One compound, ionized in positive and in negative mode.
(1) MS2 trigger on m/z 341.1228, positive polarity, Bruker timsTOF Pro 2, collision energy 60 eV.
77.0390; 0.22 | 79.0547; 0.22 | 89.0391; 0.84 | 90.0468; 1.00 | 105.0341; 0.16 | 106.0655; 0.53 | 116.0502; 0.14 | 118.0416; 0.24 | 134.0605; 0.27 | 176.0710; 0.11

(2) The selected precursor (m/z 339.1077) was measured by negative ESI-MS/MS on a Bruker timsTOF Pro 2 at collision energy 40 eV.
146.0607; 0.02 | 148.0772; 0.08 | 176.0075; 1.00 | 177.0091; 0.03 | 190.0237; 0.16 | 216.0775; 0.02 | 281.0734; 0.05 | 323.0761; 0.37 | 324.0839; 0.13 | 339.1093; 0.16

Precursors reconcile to 340.1155 from 341.1228 as [M+H]+, 340.1150 from 339.1077 as [M-H]-.
What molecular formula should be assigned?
C15H15F3N4O2
Determine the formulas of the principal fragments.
from the [M+H]+ precursor, 134.0605 C8H8NO+; 106.0655 C7H8N+; 89.0391 C7H5+; 79.0547 C6H7+; 77.0390 C6H5+
Propose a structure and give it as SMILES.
CC(=O)NCc1ccc(C(=O)Nc2cc(C(F)(F)F)n(C)n2)cc1
